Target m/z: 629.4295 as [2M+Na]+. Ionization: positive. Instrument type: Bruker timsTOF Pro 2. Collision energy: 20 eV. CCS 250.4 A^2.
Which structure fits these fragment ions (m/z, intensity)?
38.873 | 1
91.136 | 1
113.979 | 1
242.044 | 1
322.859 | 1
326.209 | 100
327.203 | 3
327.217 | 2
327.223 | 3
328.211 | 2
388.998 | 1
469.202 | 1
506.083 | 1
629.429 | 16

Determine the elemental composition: C19H29NO2.
